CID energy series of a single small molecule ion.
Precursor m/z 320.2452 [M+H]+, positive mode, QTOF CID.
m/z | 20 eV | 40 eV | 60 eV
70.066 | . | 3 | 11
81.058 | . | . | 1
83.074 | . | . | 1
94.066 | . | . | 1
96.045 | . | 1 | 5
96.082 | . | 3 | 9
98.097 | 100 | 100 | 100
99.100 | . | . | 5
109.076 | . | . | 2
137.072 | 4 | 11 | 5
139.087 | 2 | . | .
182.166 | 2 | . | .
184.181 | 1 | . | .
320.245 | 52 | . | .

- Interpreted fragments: 137.072 C7H9N2O+, 98.097 C6H12N+, 70.066 C4H8N+
- What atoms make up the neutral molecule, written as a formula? C17H29N5O
- Write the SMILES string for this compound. Cc1nc(OC)ncc1CN1CCN(C2CCCN(C)C2)CC1
